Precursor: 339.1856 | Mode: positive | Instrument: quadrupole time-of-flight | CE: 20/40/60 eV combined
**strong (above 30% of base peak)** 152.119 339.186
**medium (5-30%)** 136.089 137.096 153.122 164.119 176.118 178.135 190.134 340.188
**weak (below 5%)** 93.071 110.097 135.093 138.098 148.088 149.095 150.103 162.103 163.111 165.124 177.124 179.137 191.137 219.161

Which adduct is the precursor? [M+H]+. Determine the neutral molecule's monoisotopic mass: 338.1776. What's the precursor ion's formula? C16H27N4O2S+. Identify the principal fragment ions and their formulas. 178.135 C10H16N3+, 164.119 C9H14N3+, 152.119 C8H14N3+. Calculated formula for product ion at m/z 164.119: C9H14N3+. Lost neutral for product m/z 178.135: C6H11NO2S. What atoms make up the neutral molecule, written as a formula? C16H26N4O2S. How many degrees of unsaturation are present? 6. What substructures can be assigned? aniline nitrogen; sulfonamide; piperazine; pyrimidine. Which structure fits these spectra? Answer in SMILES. Cc1cc(C(C)C)nc(N2CCN(S(=O)(=O)C3(C)CC3)CC2)n1.
